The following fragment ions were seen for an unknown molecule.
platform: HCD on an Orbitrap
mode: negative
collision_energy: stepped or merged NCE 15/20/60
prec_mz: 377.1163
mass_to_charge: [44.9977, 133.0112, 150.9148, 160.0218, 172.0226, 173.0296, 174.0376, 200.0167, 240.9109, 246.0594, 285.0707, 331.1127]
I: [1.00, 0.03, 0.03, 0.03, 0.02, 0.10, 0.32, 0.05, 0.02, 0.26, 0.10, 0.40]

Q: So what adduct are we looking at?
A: [M+HCOO]-
Q: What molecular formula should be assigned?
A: C17H20N2O3S
Q: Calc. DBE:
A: 9
Q: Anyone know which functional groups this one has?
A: ester; urea; benzene ring; thiophene
Q: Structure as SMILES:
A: CCCNC(=O)Nc1cc(-c2ccccc2)sc1C(=O)OCC
